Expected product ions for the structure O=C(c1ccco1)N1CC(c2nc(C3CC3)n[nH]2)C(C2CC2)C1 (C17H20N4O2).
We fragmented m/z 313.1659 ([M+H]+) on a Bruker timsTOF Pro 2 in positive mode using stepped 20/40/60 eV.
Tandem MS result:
[95.0130, 54], [110.0716, 2], [136.0877, 3], [148.0877, 3], [160.0876, 2], [174.1032, 3], [188.1185, 3], [190.1347, 12], [202.1347, 11], [245.1404, 13], [313.1669, 100]
CCS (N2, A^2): 173.3
